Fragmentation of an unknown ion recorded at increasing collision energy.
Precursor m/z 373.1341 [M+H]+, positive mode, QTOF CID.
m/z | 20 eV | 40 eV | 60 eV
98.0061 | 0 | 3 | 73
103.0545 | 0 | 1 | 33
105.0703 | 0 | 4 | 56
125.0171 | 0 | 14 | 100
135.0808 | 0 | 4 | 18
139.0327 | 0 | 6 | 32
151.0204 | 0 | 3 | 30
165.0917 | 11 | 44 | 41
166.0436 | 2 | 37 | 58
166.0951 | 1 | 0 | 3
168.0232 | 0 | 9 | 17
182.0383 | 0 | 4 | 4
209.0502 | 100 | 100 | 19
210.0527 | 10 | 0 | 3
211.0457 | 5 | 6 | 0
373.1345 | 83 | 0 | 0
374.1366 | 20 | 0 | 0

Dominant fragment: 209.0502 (C8H9N4OS+) at low energy, 125.0171 (C5H5N2S+) at high energy.
{"fragments": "209.0502 C8H9N4OS+; 166.0436 C7H8N3S+; 165.0917 C10H13O2+; 139.0327 C6H7N2S+; 135.0808 C9H11O+; 125.0171 C5H5N2S+; 105.0703 C8H9+; 103.0545 C8H7+", "formula": "C18H20N4O3S", "smiles": "COc1ccc(C(C)NC(=O)c2cnc(-c3cnn(C)c3)s2)c(OC)c1"}
